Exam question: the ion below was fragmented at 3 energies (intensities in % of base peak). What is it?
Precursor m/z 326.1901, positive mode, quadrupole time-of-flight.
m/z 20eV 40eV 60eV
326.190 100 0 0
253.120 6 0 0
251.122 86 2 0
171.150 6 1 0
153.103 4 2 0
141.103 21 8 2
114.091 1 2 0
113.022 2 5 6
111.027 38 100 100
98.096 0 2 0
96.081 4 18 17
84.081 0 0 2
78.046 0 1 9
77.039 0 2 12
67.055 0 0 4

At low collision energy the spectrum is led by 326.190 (C16H28N3O2S+); at high energy, 111.027 (C6H7S+) takes over.
Question: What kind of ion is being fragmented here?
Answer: [M+H]+
Question: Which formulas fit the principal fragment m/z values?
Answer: 251.122 C13H19N2OS+; 141.103 C7H13N2O+; 111.027 C6H7S+; 96.081 C6H10N+; 77.039 C6H5+
Question: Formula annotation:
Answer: C16H27N3O2S
Question: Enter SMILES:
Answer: Cc1ccc(CNC(=O)CN2CCC(N(C)CCO)C2C)s1
